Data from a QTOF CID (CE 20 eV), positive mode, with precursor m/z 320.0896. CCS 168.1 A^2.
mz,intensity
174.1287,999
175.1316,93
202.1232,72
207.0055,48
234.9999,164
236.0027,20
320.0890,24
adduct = [M+H]+
formula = C15H17N3OS2
smiles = O=C(C(Sc1nncs1)c1ccccc1)N1CCCCC1
